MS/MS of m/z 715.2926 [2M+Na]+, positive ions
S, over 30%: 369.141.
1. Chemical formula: C16H21F3N2O3
2. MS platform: Bruker timsTOF Pro 2
3. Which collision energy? 40 eV
4. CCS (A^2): 247.5
